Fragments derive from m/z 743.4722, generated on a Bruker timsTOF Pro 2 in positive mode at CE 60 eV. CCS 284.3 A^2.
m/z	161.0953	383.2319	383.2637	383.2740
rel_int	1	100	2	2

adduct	[2M+Na]+
formula	C21H32N2O3
rdbe	7
smiles	COc1ccc(C(NC(=O)NC2CCC(OC(C)C)CC2)C2CC2)cc1
